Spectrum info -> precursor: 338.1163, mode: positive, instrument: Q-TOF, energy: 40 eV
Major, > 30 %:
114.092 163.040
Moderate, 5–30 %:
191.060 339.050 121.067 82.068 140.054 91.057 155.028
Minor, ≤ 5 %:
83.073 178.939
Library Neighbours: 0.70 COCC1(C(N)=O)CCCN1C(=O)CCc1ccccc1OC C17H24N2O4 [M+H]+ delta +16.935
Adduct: [M+H-NH3]+
Formula: C17H23ClN2O4
Fragments: 163.040 C9H7O3+; 155.028 C8H8ClO+; 114.092 C6H12NO+
Groups: amide; methoxy; benzene ring; pyrrolidine; aryl chloride
Smiles: O(C)c1ccc(CCC(=O)N2CCCC2(COC)C(N)=O)cc1Cl
